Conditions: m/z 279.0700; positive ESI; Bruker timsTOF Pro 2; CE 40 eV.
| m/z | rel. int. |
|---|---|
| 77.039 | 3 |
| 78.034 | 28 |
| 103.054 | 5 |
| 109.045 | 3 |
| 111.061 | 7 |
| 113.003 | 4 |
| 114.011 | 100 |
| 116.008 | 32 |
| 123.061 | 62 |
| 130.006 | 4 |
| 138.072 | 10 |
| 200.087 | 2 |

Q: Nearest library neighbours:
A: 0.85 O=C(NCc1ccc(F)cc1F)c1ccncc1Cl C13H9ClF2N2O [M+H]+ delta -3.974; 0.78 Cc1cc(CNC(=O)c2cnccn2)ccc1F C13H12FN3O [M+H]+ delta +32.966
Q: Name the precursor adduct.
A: [M+H]+
Q: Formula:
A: C14H12ClFN2O
Q: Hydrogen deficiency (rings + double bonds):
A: 9
Q: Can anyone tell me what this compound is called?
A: 3-chloro-N-[(4-fluoro-3-methylphenyl)methyl]pyridine-4-carboxamide
Q: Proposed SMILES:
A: c1(CNC(=O)c2ccncc2Cl)ccc(F)c(C)c1
